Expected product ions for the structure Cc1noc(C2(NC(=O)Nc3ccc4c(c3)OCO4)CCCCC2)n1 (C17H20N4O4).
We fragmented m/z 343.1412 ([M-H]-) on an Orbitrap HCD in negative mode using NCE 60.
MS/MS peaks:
95.0131=100
136.0395=95
108.0448=92
65.9979=66 C3NO-
134.0240=48
107.0369=48 C4H3N4-
41.9980=45 CNO-
90.0342=28
